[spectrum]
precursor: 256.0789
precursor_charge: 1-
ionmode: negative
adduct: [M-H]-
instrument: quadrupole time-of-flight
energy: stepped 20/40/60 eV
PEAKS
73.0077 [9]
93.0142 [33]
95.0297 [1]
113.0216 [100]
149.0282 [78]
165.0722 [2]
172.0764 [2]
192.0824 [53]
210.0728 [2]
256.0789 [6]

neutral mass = 257.0863
formula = C12H13F2NO3
fragments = 192.0824 C11H11FNO-; 149.0282 C8H4FNO-; 113.0216 C6H3F2-; 93.0142 C6H2F-; 73.0077 C6H-
name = 2-[1-(2,3-difluorophenyl)-N-propylformamido]acetic acid
smiles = CCCN(CC(=O)O)C(=O)c1cccc(F)c1F
